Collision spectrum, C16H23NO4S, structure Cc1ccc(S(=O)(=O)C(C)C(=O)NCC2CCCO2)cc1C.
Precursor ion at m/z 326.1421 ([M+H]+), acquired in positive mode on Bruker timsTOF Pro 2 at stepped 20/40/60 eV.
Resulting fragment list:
# m/z  Relative  ion
67.055  4  C5H7+
77.039  11  C6H5+
79.055  12
84.058  11  C5H8O+
84.082  6  C5H10N+
85.066  39  C5H9O+
102.092  14  C5H12NO+
103.055  9  C8H7+
105.070  71  C8H9+
133.068  10
133.102  19
153.038  9  C8H9OS+
157.111  3  C8H15NO2+
169.032  17  C8H9O2S+
225.059  17  C11H13O3S+
242.085  33  C11H16NO3S+
254.086  3  C12H16NO3S+
296.133  2  C15H22NO3S+
308.132  10  C16H22NO3S+
326.143  100  C16H24NO4S+
CCS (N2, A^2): 176.3
